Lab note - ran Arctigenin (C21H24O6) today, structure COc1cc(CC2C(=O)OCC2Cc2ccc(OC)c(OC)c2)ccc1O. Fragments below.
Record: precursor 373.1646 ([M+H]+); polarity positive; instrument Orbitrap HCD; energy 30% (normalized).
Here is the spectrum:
strong (>30%): 137.060
medium (5-30%): 177.091 151.075
